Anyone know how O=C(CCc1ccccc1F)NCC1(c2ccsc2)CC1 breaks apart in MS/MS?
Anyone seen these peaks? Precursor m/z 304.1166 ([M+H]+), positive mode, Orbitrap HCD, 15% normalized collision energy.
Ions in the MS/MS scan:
123.0603 (6) C8H8F+
137.0418 (10) C8H9S+
151.0553 (3) C9H8FO+
154.0683 (100) C8H12NS+
168.0818 (25) C9H11FNO+
304.1165 (23) C17H19FNOS+
